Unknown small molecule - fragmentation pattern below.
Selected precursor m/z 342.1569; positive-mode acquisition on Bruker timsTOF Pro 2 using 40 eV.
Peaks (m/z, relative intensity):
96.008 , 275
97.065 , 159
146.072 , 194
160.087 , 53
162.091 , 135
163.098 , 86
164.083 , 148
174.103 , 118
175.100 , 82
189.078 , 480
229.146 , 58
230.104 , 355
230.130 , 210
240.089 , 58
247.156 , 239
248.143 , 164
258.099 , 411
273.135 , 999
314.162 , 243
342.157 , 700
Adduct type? [M+H]+
Elemental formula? C17H19N5O3
Structure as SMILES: Cc1c(C)n(CC2CCCO2)c2ncnc(NC(=O)c3cocn3)c12
